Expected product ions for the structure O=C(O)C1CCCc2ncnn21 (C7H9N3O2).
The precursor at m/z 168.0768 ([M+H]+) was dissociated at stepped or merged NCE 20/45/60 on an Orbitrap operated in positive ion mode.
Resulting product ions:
# mz,Height,annotation
53.0384,28,C4H5+
83.0475,42,C3H5N3+
95.0601,31,C5H7N2+
96.0441,46,
96.0553,88,C4H6N3+
120.0554,25,C6H6N3+
122.0710,266,C6H8N3+
123.0789,79,C6H9N3+
140.0818,40,C6H10N3O+
168.0769,1000,C7H10N3O2+
